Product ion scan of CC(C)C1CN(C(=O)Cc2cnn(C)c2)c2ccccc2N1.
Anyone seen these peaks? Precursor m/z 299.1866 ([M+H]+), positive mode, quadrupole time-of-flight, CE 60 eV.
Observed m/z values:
Big peaks: [95.0610 [C5H7N2+] 132.0685 [C8H8N2+] 133.0762 [C8H9N2+]]
Mid-size peaks: [92.0503 [C6H6N+] 93.0577 [C6H7N+] 94.0658 [C6H8N+] 119.0609 [C7H7N2+] 121.0766 [C7H9N2+]]
Ion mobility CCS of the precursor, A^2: 180.7
